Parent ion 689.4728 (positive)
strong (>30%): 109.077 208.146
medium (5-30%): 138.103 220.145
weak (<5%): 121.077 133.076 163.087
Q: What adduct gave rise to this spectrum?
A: [2M+H]+
Q: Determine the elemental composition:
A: C18H28N6O
Q: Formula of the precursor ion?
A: C36H57N12O2+
Q: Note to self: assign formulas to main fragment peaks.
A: 220.145 C12H18N3O+, 208.146 C11H18N3O+, 109.077 C6H9N2+
Q: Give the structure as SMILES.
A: n1cc(C2C(CNCc3c(C)n[nH]c3C)CCC(=O)N2CC)cn1C
Q: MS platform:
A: Bruker timsTOF Pro 2
Q: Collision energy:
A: 60 eV
Q: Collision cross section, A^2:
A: 267.2
